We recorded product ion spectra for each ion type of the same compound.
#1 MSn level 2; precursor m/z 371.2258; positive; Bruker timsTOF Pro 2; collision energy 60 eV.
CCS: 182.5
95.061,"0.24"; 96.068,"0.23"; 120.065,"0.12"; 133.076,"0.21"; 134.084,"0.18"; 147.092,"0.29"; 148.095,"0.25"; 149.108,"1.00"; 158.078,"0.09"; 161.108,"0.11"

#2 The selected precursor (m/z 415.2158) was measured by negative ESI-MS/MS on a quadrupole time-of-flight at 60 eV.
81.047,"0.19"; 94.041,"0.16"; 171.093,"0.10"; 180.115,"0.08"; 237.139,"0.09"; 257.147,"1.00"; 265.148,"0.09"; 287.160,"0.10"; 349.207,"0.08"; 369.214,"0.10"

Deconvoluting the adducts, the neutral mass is 370.2185 from 371.2258 as [M+H]+; 370.2176 from 415.2158 as [M+HCOO]-.
Elemental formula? C18H28F2N4O2. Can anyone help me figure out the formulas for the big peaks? from the [M+H]+ precursor, 149.108 C9H13N2+, 148.095 C7H12F2N+, 147.092 C9H11N2+, 96.068 C5H8N2+, 95.061 C5H7N2+. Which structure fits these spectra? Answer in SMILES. Cn1ccnc1C(NC(=O)C1CCN(CC(F)F)CC1)C1CCOCC1.
